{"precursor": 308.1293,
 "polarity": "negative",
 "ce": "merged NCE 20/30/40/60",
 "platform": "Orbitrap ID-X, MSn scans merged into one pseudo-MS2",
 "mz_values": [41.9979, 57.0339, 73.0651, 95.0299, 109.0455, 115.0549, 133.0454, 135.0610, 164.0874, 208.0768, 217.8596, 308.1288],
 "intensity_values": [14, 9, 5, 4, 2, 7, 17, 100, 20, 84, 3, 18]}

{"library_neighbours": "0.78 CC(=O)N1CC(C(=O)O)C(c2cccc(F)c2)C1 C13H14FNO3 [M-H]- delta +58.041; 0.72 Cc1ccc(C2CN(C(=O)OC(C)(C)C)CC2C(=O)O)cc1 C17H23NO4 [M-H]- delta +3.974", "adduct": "[M-H]-", "formula": "C16H20FNO4", "fragments": "164.0874 C10H11FN-; 135.0610 C9H8F-; 133.0454 C9H6F-; 57.0339 C3H5O-; 41.9979 CNO-", "diagnostic_ions": "41.9979 = cyanate", "groups": "carboxylic acid; carbamate; benzene ring; pyrrolidine; aryl fluoride", "smiles": "c1cc(F)cc(C2CN(C(=O)OC(C)(C)C)CC2C(=O)O)c1"}
